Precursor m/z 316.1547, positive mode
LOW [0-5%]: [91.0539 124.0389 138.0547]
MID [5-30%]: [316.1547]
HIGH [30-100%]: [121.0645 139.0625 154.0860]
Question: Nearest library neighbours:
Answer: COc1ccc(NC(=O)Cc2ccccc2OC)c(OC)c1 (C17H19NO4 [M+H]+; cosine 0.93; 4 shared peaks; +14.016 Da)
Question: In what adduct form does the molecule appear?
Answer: [M+H]+
Question: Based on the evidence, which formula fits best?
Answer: C18H21NO4
Question: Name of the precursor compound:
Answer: N-(2,5-dimethoxyphenyl)-3-(4-methoxyphenyl)propanamide
Question: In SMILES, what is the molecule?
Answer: COc1ccc(CCC(=O)Nc2cc(OC)ccc2OC)cc1
Question: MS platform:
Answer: Orbitrap ID-X
Question: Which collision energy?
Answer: merged NCE 15/20/60
